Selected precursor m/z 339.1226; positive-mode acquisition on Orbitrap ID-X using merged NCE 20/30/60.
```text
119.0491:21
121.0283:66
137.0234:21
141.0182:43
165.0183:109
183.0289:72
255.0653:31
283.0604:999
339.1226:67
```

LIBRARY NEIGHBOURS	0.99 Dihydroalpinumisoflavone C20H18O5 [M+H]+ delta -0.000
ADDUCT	[M+H]+
NEUTRAL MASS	338.1154
FORMULA	C20H18O5
NP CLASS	Shikimates and Phenylpropanoids / Isoflavonoids
SMILES	CC(C)=CCc1c(O)cc2occ(-c3ccc(O)cc3)c(=O)c2c1O
NAME	Wighteone
